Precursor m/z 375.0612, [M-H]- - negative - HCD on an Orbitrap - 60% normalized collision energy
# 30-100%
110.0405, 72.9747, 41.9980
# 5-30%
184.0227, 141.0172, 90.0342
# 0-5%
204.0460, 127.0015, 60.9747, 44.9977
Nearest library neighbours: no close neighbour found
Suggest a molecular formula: C18H14F2N2O3S
What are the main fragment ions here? 110.0405 C6H5FN-; 90.0342 C6H4N-; 72.9747 C2HOS-; 41.9980 CNO-
Which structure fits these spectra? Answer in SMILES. O=C(CSC1CC(=O)N(c2ccc(F)cc2)C1=O)Nc1cccc(F)c1
